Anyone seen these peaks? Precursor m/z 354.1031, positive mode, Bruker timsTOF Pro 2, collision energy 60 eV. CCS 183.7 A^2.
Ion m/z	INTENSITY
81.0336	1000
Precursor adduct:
[M+H]+
Which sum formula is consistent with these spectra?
C17H15N5O2S
Present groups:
thioether; benzene ring; furan
Write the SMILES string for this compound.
Cc1ccc(-c2nc(CSc3nncn3Cc3ccco3)no2)cc1
